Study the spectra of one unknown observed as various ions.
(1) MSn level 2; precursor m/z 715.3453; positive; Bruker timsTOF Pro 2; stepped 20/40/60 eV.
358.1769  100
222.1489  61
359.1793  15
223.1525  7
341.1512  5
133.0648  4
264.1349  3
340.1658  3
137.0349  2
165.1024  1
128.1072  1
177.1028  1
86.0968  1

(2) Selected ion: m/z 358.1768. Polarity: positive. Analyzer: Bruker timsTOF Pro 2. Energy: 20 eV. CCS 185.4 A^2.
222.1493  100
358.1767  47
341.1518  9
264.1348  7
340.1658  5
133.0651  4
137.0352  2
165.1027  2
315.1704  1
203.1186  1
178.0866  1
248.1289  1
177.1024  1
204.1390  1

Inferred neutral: 357.1690 from 715.3453 as [2M+H]+, 357.1695 from 358.1768 as [M+H]+
1. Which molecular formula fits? C19H23N3O4
2. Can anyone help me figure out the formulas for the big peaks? from the [M+H]+ precursor, 341.1518 C19H21N2O4+; 340.1658 C19H22N3O3+; 264.1348 C13H18N3O3+; 222.1493 C13H20NO2+; 133.0651 C9H9O+
3. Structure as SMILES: CC1(C)CN(C(=O)c2cc(C(N)=O)c[nH]2)CC(COc2ccccc2)O1
